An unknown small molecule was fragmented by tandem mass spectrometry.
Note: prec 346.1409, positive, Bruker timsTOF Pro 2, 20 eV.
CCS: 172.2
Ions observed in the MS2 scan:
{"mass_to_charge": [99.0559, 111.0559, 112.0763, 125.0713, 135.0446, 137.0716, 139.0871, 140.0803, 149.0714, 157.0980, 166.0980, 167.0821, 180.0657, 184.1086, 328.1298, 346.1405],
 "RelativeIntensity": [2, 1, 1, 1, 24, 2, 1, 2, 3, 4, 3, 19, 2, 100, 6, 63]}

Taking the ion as [M+H]+, the neutral mass is 346.1409 - 1.0073 = 345.1336 Da.
Formula: C17H19N3O5, +3.3 ppm, RDBE 10 (one of 61 candidates at 10 ppm).
Can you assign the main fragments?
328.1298 C17H18N3O4+, loss of water (H2O)
184.1086 C8H14N3O2+, loss of C9H6O3
167.0821 C8H11N2O2+, loss of C9H9NO3
166.0980 C8H12N3O+, loss of C9H8O4
157.0980 C7H13N2O2+, loss of C10H7NO3
135.0446 C8H7O2+, loss of C9H13N3O3; methylenedioxybenzyl or methoxybenzoyl
Q: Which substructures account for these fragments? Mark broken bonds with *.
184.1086 *NC1COCC1Oc1cnn(C)c1
167.0821 *C1COCC1Oc1cnn(C)c1
157.0980 *COCC(*)Oc1cnn(C)c1
135.0446 *Cc1ccc2c(c1)OCO2
Record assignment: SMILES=Cn1cc(OC2COCC2NC(=O)Cc2ccc3c(c2)OCO3)cn1; formula=C17H19N3O5
Some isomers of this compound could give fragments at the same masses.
